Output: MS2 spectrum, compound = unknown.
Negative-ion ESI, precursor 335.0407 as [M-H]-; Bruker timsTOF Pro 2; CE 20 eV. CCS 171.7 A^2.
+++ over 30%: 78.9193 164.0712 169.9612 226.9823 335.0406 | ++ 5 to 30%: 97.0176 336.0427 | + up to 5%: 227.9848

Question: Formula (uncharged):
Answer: C15H17BrN2O2
Question: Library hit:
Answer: N-{[(2-bromophenyl)carbamoyl]methyl}-2-(cyclopent-2-en-1-yl)acetamide
Question: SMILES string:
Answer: O=C(CC1C=CCC1)NCC(=O)Nc1ccccc1Br
